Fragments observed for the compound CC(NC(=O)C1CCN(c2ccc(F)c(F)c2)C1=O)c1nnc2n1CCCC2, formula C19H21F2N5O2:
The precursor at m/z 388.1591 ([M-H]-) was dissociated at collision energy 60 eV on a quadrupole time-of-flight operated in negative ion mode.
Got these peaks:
	93.015 = 11 = C6H2F-
	113.020 = 97 = C6H3F2-
	122.072 = 3 = C6H8N3-
	128.031 = 27 = C6H4F2N-
	140.031 = 2 = C7H4F2N-
	152.031 = 36 = C8H4F2N-
	164.031 = 13 = C9H4F2N-
	166.047 = 23 = C9H6F2N-
	168.063 = 100 = C9H8F2N-
	178.046 = 3 = C10H6F2N-
	194.043 = 3 = C10H6F2NO-
	196.058 = 8 = C10H8F2NO-
CCS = 194.9
